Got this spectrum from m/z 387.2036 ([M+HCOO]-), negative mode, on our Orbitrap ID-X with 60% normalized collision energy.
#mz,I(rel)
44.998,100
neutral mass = 342.2056
formula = C19H26N4O2
smiles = COc1cccc2c1CCCC(NC(=O)NCCc1cnn(C)c1)C2
